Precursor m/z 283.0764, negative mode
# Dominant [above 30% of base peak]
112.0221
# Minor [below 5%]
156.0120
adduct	[M-H]-
candidate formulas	C12H16N2O4S (+2.1 ppm), C15H15F3S (-3.4 ppm), C9H15ClF2N4O2 (-5.2 ppm), C16H8N6 (+9.3 ppm); 43 CHNOPSFCl formulas within 10 ppm
formula	C12H16N2O4S
fragments	112.0221 C5H6NS-
rdbe	6
groups	carboxylic acid, amide, morpholine, thiazole
smiles	Cc1sc(C)nc1C(=O)N1CCOC(CC(=O)O)C1
instrument	Bruker timsTOF Pro 2
collision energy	40 eV
ccs	183.5
